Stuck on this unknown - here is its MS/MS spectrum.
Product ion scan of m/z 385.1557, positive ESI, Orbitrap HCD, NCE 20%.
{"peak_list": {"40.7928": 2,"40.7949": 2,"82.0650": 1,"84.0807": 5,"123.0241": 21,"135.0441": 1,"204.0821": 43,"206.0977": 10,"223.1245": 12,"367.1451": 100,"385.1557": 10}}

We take [M+H]+, so the intact neutral weighs 385.1557 - 1.0073 = 384.1484 Da.
Mass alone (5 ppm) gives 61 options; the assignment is C21H21FN2O4, error -0.3 ppm, RDBE 12.
Product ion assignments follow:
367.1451 C21H20FN2O3+, loss of water (H2O)
223.1245 C12H16FN2O+, loss of C9H6O3
206.0977 C12H13FNO+, loss of C9H9NO3
204.0821 C12H11FNO+, loss of C9H11NO3
123.0241 C7H4FO+, loss of C14H18N2O3
Likely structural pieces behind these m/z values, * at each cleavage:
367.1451 *C(=O)c1cccc(CC(=O)NC2CCN(C(=O)c3ccccc3F)CC2)c1
223.1245 *NC1CCN(C(=O)c2ccccc2F)CC1
206.0977 *C1CCN(C(=O)c2ccccc2F)CC1
204.0821 *C1CCN(C(=O)c2ccccc2F)CC1
Everything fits O=C(Cc1cccc(C(=O)O)c1)NC1CCN(C(=O)c2ccccc2F)CC1, a C21H21FN2O4 molecule.
